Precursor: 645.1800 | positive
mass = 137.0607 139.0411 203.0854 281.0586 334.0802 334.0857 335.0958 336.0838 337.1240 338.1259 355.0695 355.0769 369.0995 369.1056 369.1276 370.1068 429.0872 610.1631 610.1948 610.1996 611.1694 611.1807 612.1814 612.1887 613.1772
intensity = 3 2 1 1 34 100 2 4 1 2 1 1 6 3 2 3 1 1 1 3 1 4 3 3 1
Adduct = [2M+Na]+
Formula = C13H17N3O4S
Rdbe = 7
Smiles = n1(C)ccc(CNC(=O)c2coc(S(=O)(=O)N(C)C)c2)c1
Instrument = Bruker timsTOF Pro 2
Collision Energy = stepped 20/40/60 eV
